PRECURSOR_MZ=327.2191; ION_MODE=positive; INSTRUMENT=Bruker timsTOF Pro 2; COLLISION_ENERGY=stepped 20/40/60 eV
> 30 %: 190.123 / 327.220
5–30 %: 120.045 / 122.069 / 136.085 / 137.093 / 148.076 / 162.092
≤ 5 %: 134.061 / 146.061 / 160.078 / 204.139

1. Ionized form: [M+H]+
2. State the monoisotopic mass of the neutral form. 326.2107
3. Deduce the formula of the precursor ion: C19H27N4O+
4. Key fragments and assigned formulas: 137.093 C7H11N3+; 136.085 C7H10N3+; 122.069 C6H8N3+
5. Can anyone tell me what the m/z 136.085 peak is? C7H10N3+
6. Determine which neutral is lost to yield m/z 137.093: C12H16NO
7. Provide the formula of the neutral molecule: C19H26N4O
8. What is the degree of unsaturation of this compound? 9
9. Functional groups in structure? aniline nitrogen, benzene ring, piperidine
10. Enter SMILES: Cc1nnc(COc2ccccc2N2CCCC(C)C2)n1C1CC1
